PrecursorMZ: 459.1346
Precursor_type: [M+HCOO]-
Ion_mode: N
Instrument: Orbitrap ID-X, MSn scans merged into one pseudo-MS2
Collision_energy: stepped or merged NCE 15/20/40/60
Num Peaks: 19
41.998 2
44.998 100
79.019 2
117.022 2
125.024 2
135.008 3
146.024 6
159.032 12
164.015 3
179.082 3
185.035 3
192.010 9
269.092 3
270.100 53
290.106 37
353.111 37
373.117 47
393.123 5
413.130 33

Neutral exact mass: 414.1378. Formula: C17H20F6N2O3. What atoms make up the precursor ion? C18H21F6N2O5-. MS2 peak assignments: 413.130 C17H19F6N2O3-, 393.123 C17H18F5N2O3-, 373.117 C17H17F4N2O3-, 353.111 C17H16F3N2O3-. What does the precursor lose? CH2O2 (formic acid from the adduct) to 413.130. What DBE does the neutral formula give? 6. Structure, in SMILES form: O=C(NCC1CCCCN1)c1cc(OCC(F)(F)F)ccc1OCC(F)(F)F. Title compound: flecainide.
